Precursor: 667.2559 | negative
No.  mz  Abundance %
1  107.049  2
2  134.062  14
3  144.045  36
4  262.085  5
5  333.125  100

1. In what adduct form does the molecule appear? [2M-H]-
2. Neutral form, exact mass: 334.1317
3. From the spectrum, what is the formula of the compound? C20H18N2O3
4. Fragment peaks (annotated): 333.125 C20H17N2O3-, 144.045 C9H6NO-, 134.062 C8H8NO-
5. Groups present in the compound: amide, benzene ring, pyridine
6. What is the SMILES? Cc1cccc2c1OCCC2NC(=O)c1c[nH]c(=O)c2ccccc12
7. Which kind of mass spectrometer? Bruker timsTOF Pro 2
8. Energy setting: 60 eV
9. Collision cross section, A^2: 270.1
